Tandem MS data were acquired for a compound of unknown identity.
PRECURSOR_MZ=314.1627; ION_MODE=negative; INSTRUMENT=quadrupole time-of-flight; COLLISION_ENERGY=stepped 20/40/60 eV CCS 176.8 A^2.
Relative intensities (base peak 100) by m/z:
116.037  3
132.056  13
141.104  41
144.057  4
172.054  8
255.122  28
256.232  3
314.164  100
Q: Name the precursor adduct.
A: [M-H]-
Q: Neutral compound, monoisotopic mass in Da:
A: 315.1695
Q: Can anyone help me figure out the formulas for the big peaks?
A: 144.057 C8H6N3-; 141.104 C7H13N2O-; 132.056 C7H6N3-; 116.037 C7H4N2-
Q: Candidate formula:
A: C16H21N5O2
Q: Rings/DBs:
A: 9
Q: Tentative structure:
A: CC(=O)NC1CCCN(C(=O)Cn2cc(-n3cccc3)cn2)C1
